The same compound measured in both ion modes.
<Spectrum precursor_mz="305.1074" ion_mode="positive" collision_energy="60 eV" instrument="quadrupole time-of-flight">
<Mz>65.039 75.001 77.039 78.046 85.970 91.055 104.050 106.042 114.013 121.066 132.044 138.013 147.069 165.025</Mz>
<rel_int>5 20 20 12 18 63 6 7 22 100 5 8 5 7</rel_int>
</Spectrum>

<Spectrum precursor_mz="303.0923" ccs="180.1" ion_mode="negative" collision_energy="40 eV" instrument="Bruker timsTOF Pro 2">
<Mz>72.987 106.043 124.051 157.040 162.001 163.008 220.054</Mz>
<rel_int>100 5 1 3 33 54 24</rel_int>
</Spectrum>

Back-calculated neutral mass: 304.1001 from 305.1074 as [M+H]+; 304.0996 from 303.0923 as [M-H]-.
Question: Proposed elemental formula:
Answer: C14H16N4O2S
Question: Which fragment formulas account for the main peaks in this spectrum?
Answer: from the [M+H]+ precursor, 121.066 C8H9O+; 114.013 C3H4N3S+; 91.055 C7H7+; 78.046 C6H6+; 77.039 C6H5+
Question: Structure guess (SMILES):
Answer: COc1cccc(Cc2nnc(NC(=O)NC3CC3)s2)c1
